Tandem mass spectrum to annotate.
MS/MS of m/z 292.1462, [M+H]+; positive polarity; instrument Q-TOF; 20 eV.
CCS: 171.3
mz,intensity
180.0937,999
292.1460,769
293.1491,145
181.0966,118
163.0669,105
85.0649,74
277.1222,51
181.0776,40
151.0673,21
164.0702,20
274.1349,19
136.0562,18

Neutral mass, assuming [M+H]+: 292.1462 - 1.0073 = 291.1389 Da.
Mass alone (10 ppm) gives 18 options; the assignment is C15H18FN3O2, error +2.1 ppm, RDBE 8.
Top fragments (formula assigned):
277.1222 C14H16FN3O2+, loss of a methyl radical (CH3)
180.0937 C9H11FN3+, loss of C6H8O2
85.0649 C5H9O+, loss of C10H10FN3O
Annotation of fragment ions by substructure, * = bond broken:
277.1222 *c1c(F)cccc1NCc1noc(C2CCOCC2)n1
85.0649 *C1CCOCC1
Structure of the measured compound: 3-fluoro-2-methyl-N-{[5-(oxan-4-yl)-1,2,4-oxadiazol-3-yl]methyl}aniline, C15H18FN3O2, Cc1c(F)cccc1NCc1noc(C2CCOCC2)n1.
